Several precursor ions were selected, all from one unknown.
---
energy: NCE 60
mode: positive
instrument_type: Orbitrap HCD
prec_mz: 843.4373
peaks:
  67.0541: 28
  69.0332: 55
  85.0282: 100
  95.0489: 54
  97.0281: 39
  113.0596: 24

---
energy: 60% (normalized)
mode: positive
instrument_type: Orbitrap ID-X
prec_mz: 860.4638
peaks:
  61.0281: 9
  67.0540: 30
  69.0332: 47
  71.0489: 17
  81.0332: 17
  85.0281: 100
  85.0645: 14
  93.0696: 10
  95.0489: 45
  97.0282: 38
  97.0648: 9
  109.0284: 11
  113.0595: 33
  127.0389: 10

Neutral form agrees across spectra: 842.4300 from 843.4373 as [M+H]+, 842.4300 from 860.4638 as [M+NH4]+.
- Top-ranked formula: C42H66O17
- What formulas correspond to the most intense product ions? from the [M+NH4]+ precursor, 113.0595 C6H9O2+; 97.0282 C5H5O2+; 95.0489 C6H7O+; 85.0281 C4H5O2+; 69.0332 C4H5O+
- Give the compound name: Echujin
- Tentative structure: COC1CC(OC2CCC3(C)C(CCC4C3CCC3(C)C(C5=CC(=O)OC5)CCC43O)C2)OC(C)C1OC1OC(COC2OC(CO)C(O)C(O)C2O)C(O)C(O)C1O
